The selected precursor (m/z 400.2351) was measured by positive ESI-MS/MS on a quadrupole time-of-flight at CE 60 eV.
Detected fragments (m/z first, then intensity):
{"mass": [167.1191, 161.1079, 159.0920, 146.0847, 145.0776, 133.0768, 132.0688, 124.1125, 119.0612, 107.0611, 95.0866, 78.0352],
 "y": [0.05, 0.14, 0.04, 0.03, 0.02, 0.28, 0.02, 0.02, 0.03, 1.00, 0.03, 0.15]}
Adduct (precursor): [M+H]+
What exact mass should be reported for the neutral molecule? 399.2270
Assign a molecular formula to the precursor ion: C21H30N5O3+
The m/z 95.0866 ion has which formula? C7H11+
Which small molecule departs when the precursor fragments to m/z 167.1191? C12H15N3O2
Formula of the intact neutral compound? C21H29N5O3
Annotation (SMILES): CC1CCCCC12NC(=O)N(CC(=O)NC1CCN(c3ccccn3)CC1)C2=O
